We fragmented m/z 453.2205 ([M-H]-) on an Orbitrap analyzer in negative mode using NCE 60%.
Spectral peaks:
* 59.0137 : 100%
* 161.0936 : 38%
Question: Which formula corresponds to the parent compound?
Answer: C17H34N4O10
Question: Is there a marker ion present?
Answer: 59.0137 = acetate or sugar cross-ring ion
Question: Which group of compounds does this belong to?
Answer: Organic oxygen compounds > Organooxygen compounds > Carbohydrates and carbohydrate conjugates
Question: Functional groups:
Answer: alcohol, primary amine, glycoside
Question: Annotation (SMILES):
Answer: NCC1OC(OC2C(N)CC(N)C(O)C2OC2OC(CO)C(O)C2O)C(N)C(O)C1O
Question: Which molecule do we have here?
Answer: ribostamycin
Question: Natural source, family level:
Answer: Streptomycetaceae
